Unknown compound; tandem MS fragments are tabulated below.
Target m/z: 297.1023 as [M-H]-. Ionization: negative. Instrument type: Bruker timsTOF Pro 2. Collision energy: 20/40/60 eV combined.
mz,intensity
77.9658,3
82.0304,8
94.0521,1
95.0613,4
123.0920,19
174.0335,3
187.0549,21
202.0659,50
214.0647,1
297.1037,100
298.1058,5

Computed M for [M-H]-: 297.1023 + 1.0073 = 298.1096
formula_candidates=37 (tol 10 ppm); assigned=C12H18N4O3S; error=-1.3 ppm; rdbe=6
Taking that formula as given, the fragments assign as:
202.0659 C7H12N3O2S-, loss of C5H5NO
187.0549 C7H11N2O2S-, loss of C5H6N2O
174.0335 C5H8N3O2S-, loss of C7H9NO
123.0920 C7H11N2-, loss of C5H6N2O3S
95.0613 C5H7N2-, loss of C7H10N2O3S
82.0304 C4H4NO-, loss of C8H13N3O2S
Structural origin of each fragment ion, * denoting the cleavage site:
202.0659 *NS(=O)(=O)c1c(C)nn(CC)c1C
187.0549 *S(=O)(=O)c1c(C)nn(CC)c1C
174.0335 *NS(=O)(=O)c1c(C)nn(*)c1C
123.0920 *c1c(C)nn(CC)c1C
The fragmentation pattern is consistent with CCn1nc(C)c(S(=O)(=O)NCc2ocnc2C)c1C, formula C12H18N4O3S.
